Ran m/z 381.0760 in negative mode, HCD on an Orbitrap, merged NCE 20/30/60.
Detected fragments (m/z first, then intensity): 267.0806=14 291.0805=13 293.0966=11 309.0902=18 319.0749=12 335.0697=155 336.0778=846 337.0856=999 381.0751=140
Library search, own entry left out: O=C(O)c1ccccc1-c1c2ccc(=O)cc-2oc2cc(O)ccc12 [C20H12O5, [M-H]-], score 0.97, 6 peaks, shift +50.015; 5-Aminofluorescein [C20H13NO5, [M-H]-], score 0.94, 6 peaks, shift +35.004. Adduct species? [M-H]-. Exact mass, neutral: 382.0841. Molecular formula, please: C24H14O5. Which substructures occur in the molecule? lactone; phenol; benzene ring. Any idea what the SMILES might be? O=C1OC2(c3ccc(O)cc3Oc3cc(O)ccc32)c2cccc3cccc1c23. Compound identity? Resorcinolnaphthalein.
